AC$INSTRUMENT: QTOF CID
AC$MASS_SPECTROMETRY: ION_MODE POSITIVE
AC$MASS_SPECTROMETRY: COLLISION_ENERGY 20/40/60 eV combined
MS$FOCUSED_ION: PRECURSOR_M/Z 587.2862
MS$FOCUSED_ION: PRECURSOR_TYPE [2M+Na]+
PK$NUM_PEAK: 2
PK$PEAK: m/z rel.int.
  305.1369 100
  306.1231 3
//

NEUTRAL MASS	282.1481
FORMULA	C16H18N4O
